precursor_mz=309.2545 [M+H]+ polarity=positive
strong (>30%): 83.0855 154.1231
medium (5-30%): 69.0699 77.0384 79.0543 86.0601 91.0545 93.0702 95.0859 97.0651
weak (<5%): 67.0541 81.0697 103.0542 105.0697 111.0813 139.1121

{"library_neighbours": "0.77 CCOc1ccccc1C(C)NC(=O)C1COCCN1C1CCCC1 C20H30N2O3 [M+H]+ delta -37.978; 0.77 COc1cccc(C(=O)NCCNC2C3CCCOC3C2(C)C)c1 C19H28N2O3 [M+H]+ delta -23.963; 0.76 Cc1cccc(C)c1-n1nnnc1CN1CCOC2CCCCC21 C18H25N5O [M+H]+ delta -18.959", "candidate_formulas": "C11H32N8S (+0.5 ppm), C15H33FN2O3 (-1.0 ppm), C18H32N2O2 (+2.7 ppm), C11H29FN8O (+7.7 ppm); 6 CHNOPSFCl formulas within 10 ppm", "formula": "C18H32N2O2", "precursor_ion": "C18H33N2O2+", "fragments": "154.1231 C9H16NO+; 83.0855 C6H11+; 77.0384 C6H5+", "groups": "amide; secondary amine", "smiles": "O=C(CC1CCCC1)NCCNC1C2CCCOC2C1(C)C", "instrument": "Bruker timsTOF Pro 2", "collision_energy": "60 eV", "ccs": "180.6"}
